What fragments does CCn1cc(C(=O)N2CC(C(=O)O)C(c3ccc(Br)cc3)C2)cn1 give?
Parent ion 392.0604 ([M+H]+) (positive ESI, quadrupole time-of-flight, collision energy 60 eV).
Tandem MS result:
95.0242=100.0
123.0556=39.8
128.0626=5.2
CCS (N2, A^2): 189.1
